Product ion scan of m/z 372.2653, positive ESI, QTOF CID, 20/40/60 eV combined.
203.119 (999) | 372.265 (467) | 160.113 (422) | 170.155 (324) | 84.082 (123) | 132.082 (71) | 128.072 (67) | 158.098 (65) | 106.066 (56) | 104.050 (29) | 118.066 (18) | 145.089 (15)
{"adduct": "[M+H]+", "candidate_formulas": "C17H36F3N3S (-0.5 ppm), C22H33N3O2 (+2.0 ppm), C19H37ClF3N (+3.7 ppm), C27H33N (-8.8 ppm); 23 CHNOPSFCl formulas within 10 ppm", "formula": "C22H33N3O2", "fragments": "203.119 C12H15N2O+; 170.155 C10H20NO+; 160.113 C11H14N+; 132.082 C9H10N+; 84.082 C5H10N+", "diagnostic_ions": "84.082 = tetrahydropyridinium (piperidine type)", "smiles": "C1CCCC1OC1CCN(C(=O)NC2CCN(c3ccccc3)CC2)CC1"}
